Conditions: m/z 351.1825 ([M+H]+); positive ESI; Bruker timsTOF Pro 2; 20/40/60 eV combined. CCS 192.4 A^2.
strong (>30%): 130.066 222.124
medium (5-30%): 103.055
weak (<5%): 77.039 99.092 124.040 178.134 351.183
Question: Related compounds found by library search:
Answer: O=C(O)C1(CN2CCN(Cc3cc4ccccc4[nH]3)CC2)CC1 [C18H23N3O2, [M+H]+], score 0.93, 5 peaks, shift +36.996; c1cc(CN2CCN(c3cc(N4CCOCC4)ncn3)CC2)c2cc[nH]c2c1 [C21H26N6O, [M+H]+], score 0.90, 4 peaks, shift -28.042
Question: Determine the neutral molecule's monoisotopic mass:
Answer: 350.1743
Question: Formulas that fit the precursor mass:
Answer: C14H27ClF4N2O (+1.2 ppm), C20H22N4O2 (+2.7 ppm), C16H28ClFN2O3 (-5.8 ppm); 44 CHNOPSFCl formulas within 10 ppm
Question: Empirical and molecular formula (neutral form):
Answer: C20H22N4O2
Question: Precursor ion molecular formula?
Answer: C20H23N4O2+
Question: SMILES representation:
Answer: O=C(O)c1cccnc1CN1CCN(Cc2cc3ccccc3[nH]2)CC1
